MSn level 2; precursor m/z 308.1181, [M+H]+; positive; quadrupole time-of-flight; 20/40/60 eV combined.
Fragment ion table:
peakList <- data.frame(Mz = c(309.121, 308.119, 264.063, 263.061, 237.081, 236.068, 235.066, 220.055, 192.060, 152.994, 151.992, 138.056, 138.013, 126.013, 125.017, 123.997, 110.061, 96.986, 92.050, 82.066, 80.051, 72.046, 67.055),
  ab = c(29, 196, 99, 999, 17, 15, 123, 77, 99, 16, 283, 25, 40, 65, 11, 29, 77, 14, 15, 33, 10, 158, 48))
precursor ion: C13H18N5O2S+
fragments: 263.061 C11H11N4O2S+, 235.066 C10H11N4OS+, 220.055 C10H10N3OS+, 192.060 C9H10N3S+, 151.992 C5H2N3OS+, 126.013 C4H4N3S+, 110.061 C6H8NO+, 72.046 C3H6NO+
formula: C13H17N5O2S
groups: urea; piperidine; thiazole
smiles: CN(C)C(=O)N1CCC(c2nc(-c3cscn3)no2)CC1
